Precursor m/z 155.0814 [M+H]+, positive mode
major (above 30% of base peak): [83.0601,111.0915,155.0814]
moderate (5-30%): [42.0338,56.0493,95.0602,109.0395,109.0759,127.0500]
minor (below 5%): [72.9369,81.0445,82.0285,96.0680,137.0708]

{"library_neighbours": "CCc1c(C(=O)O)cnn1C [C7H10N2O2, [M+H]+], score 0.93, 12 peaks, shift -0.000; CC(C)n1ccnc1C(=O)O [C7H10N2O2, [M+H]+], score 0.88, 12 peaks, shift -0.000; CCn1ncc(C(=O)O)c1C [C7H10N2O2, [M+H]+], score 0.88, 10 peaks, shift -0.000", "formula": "C7H10N2O2", "fragments": "127.0500 C5H7N2O2+, 111.0915 C6H11N2+, 109.0759 C6H9N2+, 109.0395 C5H5N2O+, 96.0680 C5H8N2+, 95.0602 C5H7N2+, 83.0601 C4H7N2+, 81.0445 C4H5N2+", "neutral_losses": "C2H4 (ethylene) to 127.0500, CO2 (carbon dioxide) to 111.0915, CH2O2 (formic acid (or H2O + CO)) to 109.0759", "name": "3-ethyl-1-methyl-1H-pyrazole-4-carboxylic acid", "smiles": "n1(C)cc(C(=O)O)c(CC)n1", "instrument": "Orbitrap ID-X, MSn scans merged into one pseudo-MS2", "collision_energy": "stepped or merged NCE 20/30/40/45/60"}
